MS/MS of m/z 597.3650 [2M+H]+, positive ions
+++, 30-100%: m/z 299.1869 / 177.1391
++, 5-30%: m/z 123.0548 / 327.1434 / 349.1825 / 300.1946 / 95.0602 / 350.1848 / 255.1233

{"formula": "C17H22N4O", "fragments": "299.1869 C17H23N4O+; 255.1233 C14H15N4O+; 177.1391 C11H17N2+; 123.0548 C6H7N2O+; 95.0602 C5H7N2+", "smiles": "CC(C)C1CN(C(=O)Cc2cnn(C)c2)c2ccccc2N1", "name": "2-(1-methyl-1H-pyrazol-4-yl)-1-[3-(propan-2-yl)-1,2,3,4-tetrahydroquinoxalin-1-yl]ethan-1-one", "instrument": "Bruker timsTOF Pro 2", "collision_energy": "20/40/60 eV combined", "ccs": "239.8"}
